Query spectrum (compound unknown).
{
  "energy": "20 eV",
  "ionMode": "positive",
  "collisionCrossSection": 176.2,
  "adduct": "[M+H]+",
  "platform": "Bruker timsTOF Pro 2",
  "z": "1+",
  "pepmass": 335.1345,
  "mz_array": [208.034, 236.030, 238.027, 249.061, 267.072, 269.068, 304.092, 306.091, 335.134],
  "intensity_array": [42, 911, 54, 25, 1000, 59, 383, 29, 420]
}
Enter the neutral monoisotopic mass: 334.1264. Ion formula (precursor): C16H20FN4OS+. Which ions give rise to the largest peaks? 304.092 C15H15FN3OS+; 267.072 C11H12FN4OS+; 236.030 C10H7FN3OS+; 208.034 C9H7FN3S+. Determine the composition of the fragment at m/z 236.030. C10H7FN3OS+. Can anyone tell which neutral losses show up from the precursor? CH5N (methylamine) to 304.092. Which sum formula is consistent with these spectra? C16H19FN4OS. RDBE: 9. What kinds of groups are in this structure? amide; thioether; benzene ring; aryl fluoride. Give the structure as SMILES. CNC(=O)CSc1nnc(-c2ccccc2F)n1C1CCCC1.
